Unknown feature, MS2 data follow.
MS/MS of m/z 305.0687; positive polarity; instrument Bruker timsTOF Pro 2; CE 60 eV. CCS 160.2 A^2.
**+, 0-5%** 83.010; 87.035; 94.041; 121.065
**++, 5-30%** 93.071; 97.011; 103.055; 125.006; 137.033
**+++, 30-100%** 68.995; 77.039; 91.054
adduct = [M+H]+
formula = C11H11F3N4OS
smiles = FC(F)(F)Cn1nnnc1SCCOc1ccccc1
